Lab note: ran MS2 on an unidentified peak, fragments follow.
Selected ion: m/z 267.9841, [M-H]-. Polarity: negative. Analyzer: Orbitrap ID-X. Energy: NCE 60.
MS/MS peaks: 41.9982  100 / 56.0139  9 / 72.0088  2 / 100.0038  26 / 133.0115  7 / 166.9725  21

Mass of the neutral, [M-H]- basis: 267.9841 + 1.0073 = 268.9914 Da
Of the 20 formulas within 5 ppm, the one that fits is C11H8ClNO3S (+0.1 ppm, RDBE 8).
Breaking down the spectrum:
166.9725 C8H4ClS-, loss of C3H3NO3
133.0115 C8H5S-, loss of C3H2ClNO3
100.0038 C3H2NO3-, loss of C8H5ClS
56.0139 C2H2NO-, loss of C9H5ClO2S
41.9982 CNO-, loss of C10H7ClO2S; cyanate
Observed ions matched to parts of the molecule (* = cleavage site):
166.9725 *c1sc2ccccc2c1Cl
133.0115 *c1sc2ccccc2c1*
100.0038 *C(=O)NCC(=O)O
Our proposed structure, OC(=O)CNC(=O)c1sc2ccccc2c1Cl, matches the formula C11H8ClNO3S.
